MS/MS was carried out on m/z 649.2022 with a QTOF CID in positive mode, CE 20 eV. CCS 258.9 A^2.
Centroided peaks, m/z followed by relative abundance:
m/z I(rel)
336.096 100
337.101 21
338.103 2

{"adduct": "[2M+Na]+", "neutral_mass": "313.1063", "formula": "C16H15N3O4", "fragments": "336.096 C16H15N3NaO4+"}
